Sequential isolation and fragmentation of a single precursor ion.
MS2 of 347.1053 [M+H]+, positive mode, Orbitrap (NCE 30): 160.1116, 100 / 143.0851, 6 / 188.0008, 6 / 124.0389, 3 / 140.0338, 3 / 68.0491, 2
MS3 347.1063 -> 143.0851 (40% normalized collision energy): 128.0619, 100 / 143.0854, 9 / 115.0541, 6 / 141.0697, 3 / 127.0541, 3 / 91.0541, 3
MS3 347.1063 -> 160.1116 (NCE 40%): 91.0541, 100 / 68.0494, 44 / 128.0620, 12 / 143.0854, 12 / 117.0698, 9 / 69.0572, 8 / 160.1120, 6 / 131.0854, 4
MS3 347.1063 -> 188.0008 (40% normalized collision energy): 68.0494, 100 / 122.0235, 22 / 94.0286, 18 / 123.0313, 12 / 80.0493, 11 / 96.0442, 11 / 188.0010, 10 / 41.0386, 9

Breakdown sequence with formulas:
C17H19N2O4S+ -(C6H8N2O4S)-> C11H11+
C17H19N2O4S+ -(C6H5NO4S)-> C11H14N+
C17H19N2O4S+ -(C11H13N)-> C6H6NO4S+
formula	C17H18N2O4S
smiles	O=C(O)c1cncc(S(=O)(=O)N2CCC(Cc3ccccc3)C2)c1
